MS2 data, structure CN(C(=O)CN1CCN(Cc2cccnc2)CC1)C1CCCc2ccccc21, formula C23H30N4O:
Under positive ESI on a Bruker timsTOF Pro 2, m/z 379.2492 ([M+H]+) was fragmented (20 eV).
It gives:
Big peaks: 131.0861 [C10H11+] / 249.1717 [C13H21N4O+] / 379.2497 [C23H31N4O+]
Mid-size peaks: 156.1140 [C7H14N3O+] / 190.1346 [C11H16N3+]
Small peaks: 94.0657 [C6H8N+]
